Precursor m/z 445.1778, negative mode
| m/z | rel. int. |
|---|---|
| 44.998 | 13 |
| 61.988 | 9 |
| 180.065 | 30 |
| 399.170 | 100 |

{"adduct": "[M+HCOO]-", "neutral_mass": "400.1787", "formula": "C25H24N2O3", "neutral_losses": "CH2O2 (formic acid from the adduct) to 399.170", "groups": "amide, methoxy, benzene ring, indole", "smiles": "COc1ccc(OCC(=O)NCC(c2ccccc2)c2c[nH]c3ccccc23)cc1", "instrument": "Orbitrap ID-X", "collision_energy": "20% (normalized)"}
